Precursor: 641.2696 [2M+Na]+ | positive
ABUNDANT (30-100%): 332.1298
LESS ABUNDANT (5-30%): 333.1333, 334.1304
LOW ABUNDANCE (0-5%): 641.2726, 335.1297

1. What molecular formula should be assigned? C16H23NO3S
2. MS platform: Bruker timsTOF Pro 2
3. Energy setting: 20 eV
4. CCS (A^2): 242.0
